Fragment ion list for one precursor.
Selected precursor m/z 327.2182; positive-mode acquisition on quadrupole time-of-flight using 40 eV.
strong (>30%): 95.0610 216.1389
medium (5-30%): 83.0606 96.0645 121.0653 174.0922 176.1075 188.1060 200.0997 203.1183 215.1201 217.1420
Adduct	[M+H]+
Neutral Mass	326.2107
Fragments	216.1389 C14H18NO+; 215.1201 C13H15N2O+; 203.1183 C12H15N2O+; 188.1060 C12H14NO+; 174.0922 C11H12NO+; 121.0653 C8H9O+; 95.0610 C5H7N2+; 83.0606 C4H7N2+
Formula	C19H26N4O
Rdbe	9
Smiles	COc1cccc(C2C(NCc3nccn3C)CCN2C2CC2)c1
